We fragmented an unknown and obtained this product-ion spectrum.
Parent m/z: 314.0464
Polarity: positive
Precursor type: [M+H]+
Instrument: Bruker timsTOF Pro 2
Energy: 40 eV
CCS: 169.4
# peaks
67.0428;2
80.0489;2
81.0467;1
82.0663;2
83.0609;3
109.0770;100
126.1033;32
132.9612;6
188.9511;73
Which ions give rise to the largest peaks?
188.9511 C7H3Cl2O2+; 132.9612 C5H3Cl2+; 126.1033 C6H12N3+; 109.0770 C6H9N2+
Predicted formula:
C13H13Cl2N3O2
Give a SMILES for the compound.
Cn1cc(CCNC(=O)c2c(O)cc(Cl)cc2Cl)cn1
